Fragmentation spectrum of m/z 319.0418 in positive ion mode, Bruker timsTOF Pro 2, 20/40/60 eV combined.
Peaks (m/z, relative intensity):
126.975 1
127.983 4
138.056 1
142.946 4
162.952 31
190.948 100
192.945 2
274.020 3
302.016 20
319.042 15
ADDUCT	[M+H]+
FORMULA	C13H13Cl2FN2O2
SMILES	CC1CN(C(=O)c2cc(F)c(Cl)cc2Cl)CC1C(N)=O
